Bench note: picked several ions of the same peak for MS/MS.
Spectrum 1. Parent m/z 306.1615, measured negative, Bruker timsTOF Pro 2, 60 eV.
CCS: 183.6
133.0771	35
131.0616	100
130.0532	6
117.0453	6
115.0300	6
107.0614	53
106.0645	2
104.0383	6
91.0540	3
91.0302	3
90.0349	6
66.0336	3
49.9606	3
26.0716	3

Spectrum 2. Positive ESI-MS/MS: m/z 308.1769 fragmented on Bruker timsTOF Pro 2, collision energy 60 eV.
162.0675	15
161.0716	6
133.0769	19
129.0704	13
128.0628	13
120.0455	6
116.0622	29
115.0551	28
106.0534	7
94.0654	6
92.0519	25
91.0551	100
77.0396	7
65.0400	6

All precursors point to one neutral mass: 307.1688 from 306.1615 as [M-H]-, 307.1696 from 308.1769 as [M+H]+.
1. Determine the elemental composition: C19H21N3O
2. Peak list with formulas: from the [M-H]- precursor, 133.0771 C8H9N2-, 131.0616 C8H7N2-, 115.0300 C7H3N2-, 107.0614 C6H7N2-, 90.0349 C6H4N-
3. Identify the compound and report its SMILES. Cc1ncc(C(=O)NCC2CC2c2ccccc2)c(C2CC2)n1
4. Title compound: 4-cyclopropyl-2-methyl-N-{[(1R,2R)-2-phenylcyclopropyl]methyl}pyrimidine-5-carboxamide
